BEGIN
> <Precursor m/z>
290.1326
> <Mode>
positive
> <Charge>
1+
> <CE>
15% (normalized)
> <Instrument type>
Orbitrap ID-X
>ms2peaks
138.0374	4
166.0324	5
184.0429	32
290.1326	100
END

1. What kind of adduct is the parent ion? [M+H]+
2. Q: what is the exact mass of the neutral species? 289.1249
3. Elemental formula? C15H19N3OS
4. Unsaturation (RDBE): 8
5. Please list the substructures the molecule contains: amide; nitrile; thioether; pyridine; piperidine
6. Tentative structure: CCSc1cccnc1C(=O)N1CCC(C)(C#N)CC1
